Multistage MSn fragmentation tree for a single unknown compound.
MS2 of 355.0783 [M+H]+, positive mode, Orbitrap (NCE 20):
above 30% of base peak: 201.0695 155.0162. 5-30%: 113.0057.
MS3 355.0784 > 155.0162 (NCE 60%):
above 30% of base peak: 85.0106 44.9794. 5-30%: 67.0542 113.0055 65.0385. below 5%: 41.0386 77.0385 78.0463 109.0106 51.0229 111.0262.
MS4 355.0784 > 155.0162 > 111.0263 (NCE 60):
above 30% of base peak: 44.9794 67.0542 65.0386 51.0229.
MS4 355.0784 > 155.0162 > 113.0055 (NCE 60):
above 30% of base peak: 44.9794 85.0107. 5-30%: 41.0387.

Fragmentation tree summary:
C15H19N2O4S2+ -(C8H12N2O2S)-> C7H7O2S+ -(CO2)-> C6H7S+
C15H19N2O4S2+ -(C8H12N2O2S)-> C7H7O2S+ -(C2H2O)-> C5H5OS+
1. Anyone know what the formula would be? C15H18N2O4S2
2. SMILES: CN(C)c1cccc(S(=O)(=O)NC(CC(=O)O)c2cccs2)c1
